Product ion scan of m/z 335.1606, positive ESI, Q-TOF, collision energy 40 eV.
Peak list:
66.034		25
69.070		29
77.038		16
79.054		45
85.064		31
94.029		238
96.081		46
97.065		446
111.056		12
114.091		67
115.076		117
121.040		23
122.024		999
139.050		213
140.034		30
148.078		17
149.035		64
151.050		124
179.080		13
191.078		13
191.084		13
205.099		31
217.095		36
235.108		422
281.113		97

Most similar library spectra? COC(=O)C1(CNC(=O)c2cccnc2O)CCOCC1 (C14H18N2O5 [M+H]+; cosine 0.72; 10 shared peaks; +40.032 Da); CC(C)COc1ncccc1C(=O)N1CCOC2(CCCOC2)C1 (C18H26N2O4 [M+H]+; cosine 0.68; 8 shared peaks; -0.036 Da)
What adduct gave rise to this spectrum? [M+H]+
Monoisotopic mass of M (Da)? 334.1529
Candidate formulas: C9H24ClFN6O4 (+0.5 ppm), C17H22N2O5 (+1.4 ppm), C9H23FN4O8 (+10.0 ppm); 48 CHNOPSFCl formulas within 10 ppm
Formula: C17H22N2O5
Which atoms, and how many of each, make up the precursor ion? C17H23N2O5+
Fragmentation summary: 235.108 C12H15N2O3+, 122.024 C6H4NO2+, 97.065 C6H9O+
What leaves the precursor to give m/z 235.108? C5H8O2
What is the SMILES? C1CCOCC1C(NC(=O)c1ccnc(OC2CCC2)c1)C(=O)O
Give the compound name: 2-[(2-cyclobutoxypyridin-4-yl)formamido]-2-(oxan-3-yl)acetic acid
